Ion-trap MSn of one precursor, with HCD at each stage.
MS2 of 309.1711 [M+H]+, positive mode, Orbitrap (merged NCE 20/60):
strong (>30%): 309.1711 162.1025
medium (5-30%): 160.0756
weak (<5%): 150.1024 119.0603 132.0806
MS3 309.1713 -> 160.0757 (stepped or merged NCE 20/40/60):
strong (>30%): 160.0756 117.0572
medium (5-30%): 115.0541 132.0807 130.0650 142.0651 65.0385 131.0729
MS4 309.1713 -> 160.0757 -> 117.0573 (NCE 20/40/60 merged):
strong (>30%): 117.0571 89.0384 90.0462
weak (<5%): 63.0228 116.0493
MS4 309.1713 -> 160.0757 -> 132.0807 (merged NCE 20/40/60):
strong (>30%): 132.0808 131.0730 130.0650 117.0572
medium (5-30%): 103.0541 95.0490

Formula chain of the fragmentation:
C18H21N4O+ -(C8H11N3)-> C10H10NO+ -(C2H3O)-> C8H7N+
C18H21N4O+ -(C8H11N3)-> C10H10NO+ -(CO)-> C9H10N+
1. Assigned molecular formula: C18H20N4O
2. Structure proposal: O=c1cccc2n1CC1CC2CN(c2ncnc3c2CCC3)C1
